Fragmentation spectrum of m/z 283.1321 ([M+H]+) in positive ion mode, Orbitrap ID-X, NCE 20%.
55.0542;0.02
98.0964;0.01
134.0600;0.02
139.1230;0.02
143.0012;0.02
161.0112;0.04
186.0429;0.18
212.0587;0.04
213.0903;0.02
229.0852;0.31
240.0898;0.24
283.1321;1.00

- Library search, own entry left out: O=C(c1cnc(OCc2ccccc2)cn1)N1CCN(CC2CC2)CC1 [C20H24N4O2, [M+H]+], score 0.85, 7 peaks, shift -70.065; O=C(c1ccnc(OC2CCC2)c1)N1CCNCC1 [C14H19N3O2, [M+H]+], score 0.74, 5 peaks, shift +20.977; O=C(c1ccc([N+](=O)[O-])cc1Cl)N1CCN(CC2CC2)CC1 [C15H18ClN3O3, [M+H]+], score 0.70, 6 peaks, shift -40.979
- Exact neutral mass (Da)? 282.1247
- Possible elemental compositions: C13H19ClN4O (+0.3 ppm), C11H15FN6O2 (+2.7 ppm), C9H20FN4O3P (-3.1 ppm); 12 CHNOPSFCl formulas within 5 ppm
- Which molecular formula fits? C13H19ClN4O
- What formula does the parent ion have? C13H20ClN4O+
- Which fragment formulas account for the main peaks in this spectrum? 240.0898 C11H15ClN3O+; 229.0852 C9H14ClN4O+; 212.0587 C9H11ClN3O+; 186.0429 C7H9ClN3O+
